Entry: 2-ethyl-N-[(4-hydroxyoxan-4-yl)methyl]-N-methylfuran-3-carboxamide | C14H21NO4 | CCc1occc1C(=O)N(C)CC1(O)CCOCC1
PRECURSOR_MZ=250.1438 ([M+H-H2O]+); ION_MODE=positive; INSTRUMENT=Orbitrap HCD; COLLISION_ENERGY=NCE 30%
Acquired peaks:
97.064[72], 110.096[103], 123.044[999], 250.144[113]
